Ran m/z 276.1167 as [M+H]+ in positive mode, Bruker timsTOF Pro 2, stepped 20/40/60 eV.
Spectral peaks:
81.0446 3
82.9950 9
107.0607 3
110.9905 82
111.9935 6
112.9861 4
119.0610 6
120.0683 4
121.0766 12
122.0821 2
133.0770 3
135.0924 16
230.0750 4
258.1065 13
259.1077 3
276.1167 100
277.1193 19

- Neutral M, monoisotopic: 275.1092
- Propose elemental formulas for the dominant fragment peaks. 258.1065 C14H16N3S+, 135.0924 C8H11N2+, 110.9905 C5H3OS+
- What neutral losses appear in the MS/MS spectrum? H2O (water) to 258.1065
- Proposed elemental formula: C14H17N3OS
- Index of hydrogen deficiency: 8
- Propose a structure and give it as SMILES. CN(CC1CCn2ccnc2C1)C(=O)c1ccsc1
